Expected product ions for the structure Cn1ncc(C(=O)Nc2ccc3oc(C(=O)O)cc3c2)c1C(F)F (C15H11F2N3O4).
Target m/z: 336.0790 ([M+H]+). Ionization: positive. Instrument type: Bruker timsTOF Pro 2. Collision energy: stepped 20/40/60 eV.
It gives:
109.0405 <243> / 159.0374 <477> / 214.0151 <67> / 223.0751 <64> / 224.0822 <64> / 234.0203 <123> / 252.0776 <181> / 268.0719 <61> / 278.0570 <143> / 296.0677 <777> / 316.0734 <999> / 336.0796 <232>
Collision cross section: 176.5
